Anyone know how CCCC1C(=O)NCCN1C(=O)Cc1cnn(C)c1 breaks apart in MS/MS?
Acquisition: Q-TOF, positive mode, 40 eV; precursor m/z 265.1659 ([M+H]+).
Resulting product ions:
strong (>30%): 166.098 [C8H12N3O+] 95.061 [C5H7N2+]
medium (5-30%): 123.056 [C6H7N2O+]
weak (<5%): 125.071 [C6H9N2O+]
